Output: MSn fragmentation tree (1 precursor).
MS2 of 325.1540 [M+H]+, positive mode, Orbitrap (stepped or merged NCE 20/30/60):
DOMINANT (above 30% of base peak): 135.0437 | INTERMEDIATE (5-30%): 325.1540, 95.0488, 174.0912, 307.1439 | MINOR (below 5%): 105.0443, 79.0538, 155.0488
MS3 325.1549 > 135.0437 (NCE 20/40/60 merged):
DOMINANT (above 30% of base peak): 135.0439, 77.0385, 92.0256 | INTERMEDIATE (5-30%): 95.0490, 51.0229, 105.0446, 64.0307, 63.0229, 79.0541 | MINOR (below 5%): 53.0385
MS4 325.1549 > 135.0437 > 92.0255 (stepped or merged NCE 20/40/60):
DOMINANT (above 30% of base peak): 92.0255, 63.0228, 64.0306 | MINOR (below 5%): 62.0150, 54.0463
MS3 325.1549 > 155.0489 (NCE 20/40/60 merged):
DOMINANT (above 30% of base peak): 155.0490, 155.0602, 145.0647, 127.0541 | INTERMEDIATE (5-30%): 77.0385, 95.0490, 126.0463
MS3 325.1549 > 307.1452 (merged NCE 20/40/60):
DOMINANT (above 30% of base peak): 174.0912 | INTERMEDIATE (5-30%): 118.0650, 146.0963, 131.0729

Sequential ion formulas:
C19H21N2O3+ -(C11H14N2O)-> C8H7O2+ -(C2H3O)-> C6H4O+
C19H21N2O3+ -(C8H14N2O2)-> C11H7O+
C19H21N2O3+ -(H2O)-> C19H19N2O2+
Elemental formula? C19H20N2O3
Molecular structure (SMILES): COc1ccccc1C(=O)NC1CCN(c2ccc(C)cc2)C1=O
